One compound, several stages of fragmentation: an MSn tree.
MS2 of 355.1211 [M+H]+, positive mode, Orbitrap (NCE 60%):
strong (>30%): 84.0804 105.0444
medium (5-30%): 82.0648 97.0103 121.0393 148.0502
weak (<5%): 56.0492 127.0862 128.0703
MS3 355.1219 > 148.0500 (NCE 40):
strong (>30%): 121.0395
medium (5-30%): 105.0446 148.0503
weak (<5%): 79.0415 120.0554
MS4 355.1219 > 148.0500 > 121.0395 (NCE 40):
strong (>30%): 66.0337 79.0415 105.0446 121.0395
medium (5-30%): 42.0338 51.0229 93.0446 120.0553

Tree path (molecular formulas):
C18H19N4O2S+ -(C11H13NOS)-> C7H6N3O+ -(CHN)-> C6H5N2O+
Empirical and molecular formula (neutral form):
C18H18N4O2S
Can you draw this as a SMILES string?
O=C(Cc1ccsc1)N1CCCCC1c1nc(-c2ccncc2)no1
Name:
1-{2-[3-(PYRIDIN-4-YL)-1,2,4-OXADIAZOL-5-YL]PIPERIDIN-1-YL}-2-(THIOPHEN-3-YL)ETHAN-1-ONE
